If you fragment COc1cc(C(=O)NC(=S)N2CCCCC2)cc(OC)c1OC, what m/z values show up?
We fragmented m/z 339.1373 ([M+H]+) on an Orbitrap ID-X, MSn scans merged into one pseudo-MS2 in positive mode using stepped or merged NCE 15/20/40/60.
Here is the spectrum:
- over 30%: 69.070 [C5H9+] 71.990 [C2H2NS+] 128.053 [C6H10NS+] 195.065 [C10H11O4+]
- 5 to 30%: 53.039 [C4H5+] 139.075 [C8H11O2+] 152.047 [C8H8O3+] 339.137 [C16H23N2O4S+]
